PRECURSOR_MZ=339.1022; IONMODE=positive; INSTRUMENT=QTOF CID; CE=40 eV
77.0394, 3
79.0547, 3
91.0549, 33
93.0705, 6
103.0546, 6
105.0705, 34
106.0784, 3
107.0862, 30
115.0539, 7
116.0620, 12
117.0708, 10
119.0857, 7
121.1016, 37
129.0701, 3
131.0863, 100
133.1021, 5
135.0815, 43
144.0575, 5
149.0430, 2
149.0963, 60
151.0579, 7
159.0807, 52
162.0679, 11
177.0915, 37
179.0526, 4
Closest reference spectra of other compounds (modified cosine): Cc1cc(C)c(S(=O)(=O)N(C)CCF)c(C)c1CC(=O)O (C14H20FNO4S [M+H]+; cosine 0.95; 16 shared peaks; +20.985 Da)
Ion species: [M+H]+
Which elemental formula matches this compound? C15H18N2O5S
Structure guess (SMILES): Cc1cc(C)c(S(=O)(=O)Nc2cnoc2C)c(C)c1CC(=O)O
